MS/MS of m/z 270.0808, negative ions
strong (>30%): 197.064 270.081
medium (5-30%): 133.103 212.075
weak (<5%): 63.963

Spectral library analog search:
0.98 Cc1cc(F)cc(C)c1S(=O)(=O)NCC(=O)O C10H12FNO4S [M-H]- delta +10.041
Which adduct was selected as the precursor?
[M-H]-
Possible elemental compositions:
C12H17NO4S (+0.9 ppm), C11H15FN3O2P (-1.9 ppm), C13H13N5S (-4.0 ppm), C12H14FNO5 (+9.1 ppm); 25 CHNOPSFCl formulas within 10 ppm
So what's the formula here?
C12H17NO4S
Q: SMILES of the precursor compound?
Cc1cc(C)c(C)c(S(=O)(=O)NCC(=O)O)c1C
Instrument:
Bruker timsTOF Pro 2
Which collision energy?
20 eV
Collision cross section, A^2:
162.3
